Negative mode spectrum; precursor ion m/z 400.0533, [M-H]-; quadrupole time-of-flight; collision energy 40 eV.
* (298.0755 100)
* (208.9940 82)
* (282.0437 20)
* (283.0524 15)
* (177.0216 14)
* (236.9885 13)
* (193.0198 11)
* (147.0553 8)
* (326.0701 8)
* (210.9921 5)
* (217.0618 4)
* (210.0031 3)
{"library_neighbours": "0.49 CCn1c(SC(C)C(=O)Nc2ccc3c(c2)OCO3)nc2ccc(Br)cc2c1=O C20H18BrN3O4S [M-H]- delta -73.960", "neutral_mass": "401.0601", "formula": "C19H16ClN3O3S", "fragments": "236.9885 C10H6ClN2OS-, 208.9940 C9H6ClN2S-, 177.0216 C9H6ClN2-", "groups": "amide; methoxy; thioether; benzene ring; aryl chloride", "smiles": "COc1cccc(NC(=O)CSc2nccn(-c3cccc(Cl)c3)c2=O)c1"}
